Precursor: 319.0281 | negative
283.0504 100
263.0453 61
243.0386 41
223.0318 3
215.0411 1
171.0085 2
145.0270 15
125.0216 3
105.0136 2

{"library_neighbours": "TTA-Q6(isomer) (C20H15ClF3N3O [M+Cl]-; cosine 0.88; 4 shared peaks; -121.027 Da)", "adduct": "[M+Cl]-", "candidate_formulas": "C12H14Cl2N4 (-3.0 ppm), C13H8F4N2O (+5.0 ppm), C7H10F2N4O6 (+6.5 ppm); 49 CHNOPSFCl formulas within 10 ppm", "formula": "C13H8F4N2O", "precursor_ion": "C13H8ClF4N2O-", "fragments": "283.0504 C13H7F4N2O-, 263.0453 C13H6F3N2O-, 243.0386 C13H5F2N2O-, 145.0270 C7H4F3-", "neutral_losses": "ClH (hydrogen chloride) to 283.0504", "name": "N-(3-fluoropyridin-4-yl)-2-(2,4,5-trifluorophenyl)acetamide", "smiles": "O=C(Cc1cc(F)c(F)cc1F)Nc1ccncc1F", "instrument": "Bruker timsTOF Pro 2", "collision_energy": "20 eV"}
